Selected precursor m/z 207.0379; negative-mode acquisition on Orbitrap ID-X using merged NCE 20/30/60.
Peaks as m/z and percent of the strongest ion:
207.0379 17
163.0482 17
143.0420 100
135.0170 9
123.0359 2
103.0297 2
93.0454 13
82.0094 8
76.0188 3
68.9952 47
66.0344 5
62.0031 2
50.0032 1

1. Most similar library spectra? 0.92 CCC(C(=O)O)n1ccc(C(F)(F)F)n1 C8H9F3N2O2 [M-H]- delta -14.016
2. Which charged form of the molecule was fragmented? [M-H]-
3. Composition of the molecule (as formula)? C7H7F3N2O2
4. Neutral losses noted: CO2 (carbon dioxide) to 163.0482
5. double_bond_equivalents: 4
6. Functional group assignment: carboxylic acid; pyrazole; trifluoromethyl
7. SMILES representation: CC(C(=O)O)n1ccc(C(F)(F)F)n1
